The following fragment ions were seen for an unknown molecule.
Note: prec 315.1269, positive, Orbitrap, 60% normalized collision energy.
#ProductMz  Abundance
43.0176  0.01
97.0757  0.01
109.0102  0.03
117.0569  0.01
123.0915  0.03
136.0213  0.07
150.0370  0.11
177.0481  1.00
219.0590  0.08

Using [M+H]+, the arithmetic 315.1269 - 1.0073 gives 314.1196 Da for M.
Candidates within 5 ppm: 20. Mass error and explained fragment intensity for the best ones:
C16H18N4OS -1.6 ppm, 100%
C10H17F3N4O4 -1.8 ppm, 85%
C9H15FN10S +3.3 ppm, 93%
Evidence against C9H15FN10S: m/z 219.0590 is matched only by C11H11N2OS+ from C16H18N4OS.
C16H18N4OS (-1.6 ppm, RDBE 10) gives the best fit to the product ions.
What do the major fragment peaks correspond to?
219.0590 C11H11N2OS+, loss of C5H8N2
177.0481 C9H9N2S+, loss of C7H10N2O
136.0213 C7H6NS+, loss of C9H13N3O
The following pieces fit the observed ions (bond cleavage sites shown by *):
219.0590 *CCN(C(C)=O)c1nc2ccccc2s1
177.0481 *CCN(*)c1nc2ccccc2s1
136.0213 *c1nc2ccccc2s1
ID: CC(=O)N(CCn1nc(C)cc1C)c1nc2ccccc2s1  FORMULA: C16H18N4OS
